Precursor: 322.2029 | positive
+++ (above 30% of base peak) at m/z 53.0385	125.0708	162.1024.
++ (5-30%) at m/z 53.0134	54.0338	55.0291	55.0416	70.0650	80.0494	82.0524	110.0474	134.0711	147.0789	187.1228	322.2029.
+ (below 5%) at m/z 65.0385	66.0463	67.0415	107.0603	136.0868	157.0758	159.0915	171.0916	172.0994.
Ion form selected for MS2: [M+H]+. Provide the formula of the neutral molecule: C19H23N5. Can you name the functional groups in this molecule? benzene ring; imidazole; pyrimidine. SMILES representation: CCc1cnc(N2CC(n3c(C(C)C)nc4ccccc43)C2)nc1. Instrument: Orbitrap ID-X, MSn scans merged into one pseudo-MS2. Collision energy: merged NCE 20/30/40/60.
